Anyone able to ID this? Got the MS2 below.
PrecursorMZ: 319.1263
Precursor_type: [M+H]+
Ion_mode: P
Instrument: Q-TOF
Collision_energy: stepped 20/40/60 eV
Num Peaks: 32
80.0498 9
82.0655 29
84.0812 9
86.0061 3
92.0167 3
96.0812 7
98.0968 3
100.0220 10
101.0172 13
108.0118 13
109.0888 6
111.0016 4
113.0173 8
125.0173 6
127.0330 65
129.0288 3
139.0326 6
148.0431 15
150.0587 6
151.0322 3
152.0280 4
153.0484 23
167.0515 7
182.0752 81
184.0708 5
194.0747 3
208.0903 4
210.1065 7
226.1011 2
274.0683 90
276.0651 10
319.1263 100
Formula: C12H22N4O2S2
Smiles: CN(C)S(=O)(=O)CCCN1CCN(c2nccs2)CC1
